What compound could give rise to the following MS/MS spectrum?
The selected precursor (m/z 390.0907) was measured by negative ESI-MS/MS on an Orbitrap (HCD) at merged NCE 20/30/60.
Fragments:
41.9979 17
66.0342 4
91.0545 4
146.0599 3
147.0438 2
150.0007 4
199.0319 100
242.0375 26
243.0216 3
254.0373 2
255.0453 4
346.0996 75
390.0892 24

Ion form [M-H]-; neutral M computed as 390.0907 + 1.0073 = 391.0980.
formula_candidates=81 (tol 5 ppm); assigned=C21H17N3O3S; error=-2.8 ppm; rdbe=15
The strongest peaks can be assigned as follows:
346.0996 C20H16N3OS-, loss of carbon dioxide (CO2)
199.0319 C11H7N2S-, loss of C10H9NO3
91.0545 C7H7-, loss of C14H9N3O3S
66.0342 C4H4N-, loss of C17H12N2O3S
41.9979 CNO-, loss of C20H16N2O2S; cyanate
Bond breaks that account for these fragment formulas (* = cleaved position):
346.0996 *C(Cc1ccccc1)NC(=O)c1ccc2nc(-n3cccc3)sc2c1
199.0319 *c1ccc2nc(-n3cccc3)sc2c1
91.0545 *Cc1ccccc1
66.0342 *n1cccc1
Final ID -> O=C(NC(Cc1ccccc1)C(=O)O)c1ccc2nc(-n3cccc3)sc2c1 | C21H17N3O3S
